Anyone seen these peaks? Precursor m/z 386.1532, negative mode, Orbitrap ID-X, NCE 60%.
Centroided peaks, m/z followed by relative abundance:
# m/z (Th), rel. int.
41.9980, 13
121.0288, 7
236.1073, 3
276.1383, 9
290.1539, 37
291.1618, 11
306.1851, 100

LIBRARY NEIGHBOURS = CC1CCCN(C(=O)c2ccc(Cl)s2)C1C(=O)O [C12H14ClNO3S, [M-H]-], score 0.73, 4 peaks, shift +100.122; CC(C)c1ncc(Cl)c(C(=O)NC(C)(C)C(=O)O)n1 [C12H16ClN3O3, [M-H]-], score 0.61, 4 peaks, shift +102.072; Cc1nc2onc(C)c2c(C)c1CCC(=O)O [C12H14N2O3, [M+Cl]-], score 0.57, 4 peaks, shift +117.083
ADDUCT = [M+Cl]-
NEUTRAL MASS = 351.1834
FORMULA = C22H25NO3
NAME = Tamibarotene
SMILES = CC1(C)CCC(C)(C)c2cc(NC(=O)c3ccc(C(=O)O)cc3)ccc21
